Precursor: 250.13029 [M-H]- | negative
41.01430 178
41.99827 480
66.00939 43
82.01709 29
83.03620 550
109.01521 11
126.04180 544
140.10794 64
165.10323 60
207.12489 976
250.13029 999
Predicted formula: C11H17N5O2
Composition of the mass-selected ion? C11H16N5O2-
What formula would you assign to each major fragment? 207.12489 C10H15N4O-, 140.10794 C8H14NO-, 126.04180 C3H4N5O-, 83.03620 C2H3N4-, 66.00939 C2N3-, 41.99827 CNO-
Characteristic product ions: 41.99827 = cyanate
rdbe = 6
Propose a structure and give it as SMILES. NC(=O)c1n[nH]nc1NC(=O)CCC1CCCC1
Assigned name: 4-(3-cyclopentylpropanamido)-1H-1,2,3-triazole-5-carboxamide
Instrument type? Orbitrap ID-X, MSn scans merged into one pseudo-MS2
CE: merged NCE 20/30/40/60
